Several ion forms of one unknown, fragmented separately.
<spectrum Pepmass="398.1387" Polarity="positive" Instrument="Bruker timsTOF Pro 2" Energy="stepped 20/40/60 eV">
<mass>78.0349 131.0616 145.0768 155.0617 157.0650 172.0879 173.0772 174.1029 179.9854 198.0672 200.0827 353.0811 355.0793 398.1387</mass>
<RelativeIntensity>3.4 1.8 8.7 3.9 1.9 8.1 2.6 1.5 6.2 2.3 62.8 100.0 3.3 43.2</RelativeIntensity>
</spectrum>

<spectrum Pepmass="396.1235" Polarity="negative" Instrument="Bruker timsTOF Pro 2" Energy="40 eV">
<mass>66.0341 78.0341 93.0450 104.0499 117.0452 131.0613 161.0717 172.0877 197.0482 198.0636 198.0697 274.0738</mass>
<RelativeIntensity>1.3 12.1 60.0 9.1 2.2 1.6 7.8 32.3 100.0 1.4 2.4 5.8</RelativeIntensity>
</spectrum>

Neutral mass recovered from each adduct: 397.1314 from 398.1387 as [M+H]+; 397.1308 from 396.1235 as [M-H]-.
{"formula": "C20H20ClN5O2", "fragments": "from the [M-H]- precursor, 197.0482 C9H10ClN2O-, 172.0877 C10H10N3-, 161.0717 C9H9N2O-, 93.0450 C5H5N2-, 78.0341 C5H4N-", "smiles": "CCc1c(C(=O)Nc2ccc(Cl)c(C(=O)N(C)C)c2)cnn1-c1ccccn1"}
